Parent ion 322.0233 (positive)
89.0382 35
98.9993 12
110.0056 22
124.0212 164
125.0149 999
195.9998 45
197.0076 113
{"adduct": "[M+H]+", "neutral_mass": "321.0161", "formula": "C14H12ClN3S2", "smiles": "c1cccc(Cl)c1CSc1nnc(-c2cccs2)n1C", "instrument": "Orbitrap ID-X", "collision_energy": "NCE 60%"}
